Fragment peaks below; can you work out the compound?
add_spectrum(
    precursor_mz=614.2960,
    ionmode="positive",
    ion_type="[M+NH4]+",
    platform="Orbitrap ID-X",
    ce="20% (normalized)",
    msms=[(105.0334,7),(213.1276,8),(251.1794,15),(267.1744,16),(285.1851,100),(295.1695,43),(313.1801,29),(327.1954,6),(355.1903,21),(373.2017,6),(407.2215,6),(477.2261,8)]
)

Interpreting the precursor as [M+NH4]+ gives M = 614.2960 - 18.0338, i.e. 596.2622 Da.
With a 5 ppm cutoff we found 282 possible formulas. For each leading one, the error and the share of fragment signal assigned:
C29H45ClN4O3S2 0.0 ppm, 100%
C33H40O10 0.0 ppm, 100%
C26H39F2N8O2PS -0.1 ppm, 100%
C28H45N4O4PS2 +0.3 ppm, 98%
C28H37N8O5P -0.5 ppm, 100%
Candidate C33H40O10 preferred (0.0 ppm, RDBE 14); candidates such as C28H37N8O5P achieve the same coverage only with more heteroatom kinds.
Explaining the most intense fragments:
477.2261 C29H33O6+, loss of C4H11NO4
373.2017 C22H29O5+, loss of C11H15NO5
355.1903 C22H27O4+, loss of C11H17NO6
105.0334 C7H5O+, loss of C26H39NO9; benzoyl
Structure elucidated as CC(=O)OC1C(C)=CC(=O)C(OC(C)=O)C(C)(C)C=CC(C)C(=O)C2(OC(C)=O)CC(C)C(OC(=O)c3ccccc3)C12; its formula is C33H40O10.
Which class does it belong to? Diterpenoids
